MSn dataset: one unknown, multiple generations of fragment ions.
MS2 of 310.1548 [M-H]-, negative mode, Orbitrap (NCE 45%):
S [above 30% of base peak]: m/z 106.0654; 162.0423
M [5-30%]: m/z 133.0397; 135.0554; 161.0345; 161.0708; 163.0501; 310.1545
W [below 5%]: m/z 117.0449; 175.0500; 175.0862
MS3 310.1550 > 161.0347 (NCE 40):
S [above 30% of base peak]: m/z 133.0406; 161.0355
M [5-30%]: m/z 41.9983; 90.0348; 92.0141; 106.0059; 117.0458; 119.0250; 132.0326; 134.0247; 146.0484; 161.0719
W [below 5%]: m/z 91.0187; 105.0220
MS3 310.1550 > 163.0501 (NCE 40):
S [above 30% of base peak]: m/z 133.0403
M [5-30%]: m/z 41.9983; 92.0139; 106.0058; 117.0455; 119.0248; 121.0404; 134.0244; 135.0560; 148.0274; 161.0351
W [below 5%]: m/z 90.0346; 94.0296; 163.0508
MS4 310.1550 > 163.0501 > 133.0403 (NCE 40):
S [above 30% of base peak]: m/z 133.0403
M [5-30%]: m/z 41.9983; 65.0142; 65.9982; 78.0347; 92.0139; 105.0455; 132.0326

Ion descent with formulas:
C18H20N3O2- -(C10H15N)-> C8H5N2O2-
C18H20N3O2- -(C10H13N)-> C8H7N2O2- -(CH2O)-> C7H5N2O-
FORMULA	C18H21N3O2
SMILES	CN(CCCNc1cccc2c1NC(=O)CO2)c1ccccc1
